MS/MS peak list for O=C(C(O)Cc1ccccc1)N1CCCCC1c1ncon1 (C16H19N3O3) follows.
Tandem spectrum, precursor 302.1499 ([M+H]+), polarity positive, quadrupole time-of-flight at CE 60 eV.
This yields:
big peaks [above 30% of base peak]: 84.081 103.055
mid-size peaks [5-30%]: 77.039
small peaks [below 5%]: 79.055 82.066
CCS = 167.0
